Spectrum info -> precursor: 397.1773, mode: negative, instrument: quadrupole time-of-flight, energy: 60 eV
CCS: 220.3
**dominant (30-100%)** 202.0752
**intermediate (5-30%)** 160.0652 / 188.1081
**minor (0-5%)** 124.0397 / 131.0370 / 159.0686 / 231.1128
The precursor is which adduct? [M-H]-
Possible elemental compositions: C22H26N2O5 (+1.0 ppm), C18H36FO2PS2 (-8.2 ppm), C12H30N8O3S2 (-9.2 ppm), C15H26ClF3N6O (+9.3 ppm); 99 CHNOPSFCl formulas within 10 ppm
Determine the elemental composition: C22H26N2O5
Suggested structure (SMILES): CCC1(c2ccc(NC(=O)C3(C(=O)O)CC4(CCC4)C3)cc2)CCC(=O)NC1=O
